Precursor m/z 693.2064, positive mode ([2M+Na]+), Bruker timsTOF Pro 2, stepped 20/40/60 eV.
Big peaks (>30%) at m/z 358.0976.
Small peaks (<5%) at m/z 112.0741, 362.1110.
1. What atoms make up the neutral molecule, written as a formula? C16H15F2N3O3
2. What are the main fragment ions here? 112.0741 C4H11NNaO+
3. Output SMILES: O=C(OCCN1CCCC1=O)c1cnn(-c2ccc(F)cc2F)c1
